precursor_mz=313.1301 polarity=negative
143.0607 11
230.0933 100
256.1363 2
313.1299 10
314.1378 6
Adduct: [M-H]-
Neutral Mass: 314.1379
Formula: C16H18N4O3
Fragments: 143.0607 C9H7N2-
Smiles: O=C(CN1CCOCC1=O)NCc1ccccc1-n1ccnc1
Instrument: Bruker timsTOF Pro 2
Collision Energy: 20/40/60 eV combined
Ccs: 175.4
